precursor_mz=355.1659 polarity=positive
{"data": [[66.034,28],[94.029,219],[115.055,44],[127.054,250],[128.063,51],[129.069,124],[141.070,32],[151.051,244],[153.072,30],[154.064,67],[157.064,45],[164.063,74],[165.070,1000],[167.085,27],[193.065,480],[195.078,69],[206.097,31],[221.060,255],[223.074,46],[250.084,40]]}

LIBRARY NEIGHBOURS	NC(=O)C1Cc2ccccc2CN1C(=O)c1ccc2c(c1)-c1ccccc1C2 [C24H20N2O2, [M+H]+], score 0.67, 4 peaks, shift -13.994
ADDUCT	[M+H]+
FORMULA	C20H22N2O4
FRAGMENTS	165.070 C13H9+; 164.063 C13H8+; 154.064 C11H8N+; 151.051 C7H7N2O2+; 129.069 C10H9+; 128.063 C10H8+; 127.054 C10H7+; 94.029 C5H4NO+
SMILES	CCOc1ccc2ccccc2c1C1NC(=O)N(C)C(C)=C1C(=O)OC
INSTRUMENT	Bruker timsTOF Pro 2
COLLISION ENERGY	60 eV
CCS	178.9
